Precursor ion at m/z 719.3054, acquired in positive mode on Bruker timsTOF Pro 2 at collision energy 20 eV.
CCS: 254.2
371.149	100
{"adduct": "[2M+Na]+", "formula": "C17H21FN4O3", "precursor_ion": "C34H42F2N8NaO6+", "fragments": "371.149 C17H21FN4NaO3+"}
